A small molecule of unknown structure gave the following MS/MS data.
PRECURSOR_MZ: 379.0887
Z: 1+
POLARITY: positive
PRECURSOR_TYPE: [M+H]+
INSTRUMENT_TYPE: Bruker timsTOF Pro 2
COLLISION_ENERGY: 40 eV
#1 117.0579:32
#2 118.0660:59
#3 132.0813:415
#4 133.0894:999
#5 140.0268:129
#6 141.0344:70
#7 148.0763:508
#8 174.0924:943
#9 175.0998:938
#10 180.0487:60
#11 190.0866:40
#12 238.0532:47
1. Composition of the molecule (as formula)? C18H19ClN2O3S
2. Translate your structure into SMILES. CC(=O)N1CCCc2cc(S(=O)(=O)Nc3cccc(Cl)c3C)ccc21
